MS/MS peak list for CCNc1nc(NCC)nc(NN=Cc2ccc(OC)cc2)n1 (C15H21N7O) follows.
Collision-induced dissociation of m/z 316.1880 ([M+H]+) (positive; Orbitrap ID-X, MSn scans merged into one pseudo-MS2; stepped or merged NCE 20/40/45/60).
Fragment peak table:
316.1881 (100) = C15H22N7O+
183.1354 (28) = C7H15N6+
113.0822 (19)
124.0870 (13)
68.0242 (11)
85.0508 (10)
96.0556 (10)
126.0649 (9)
154.0962 (8) = C5H10N6+
134.0601 (8) = C8H8NO+
181.1199 (6) = C7H13N6+
153.0884 (5) = C5H9N6+
139.0854 (5) = C5H9N5+
155.1040 (5) = C5H11N6+
71.0603 (5)
111.0540 (4)
43.0291 (3) = CH3N2+
95.0491 (3) = C6H7O+
167.1042 (3) = C6H11N6+
139.0729 (3)
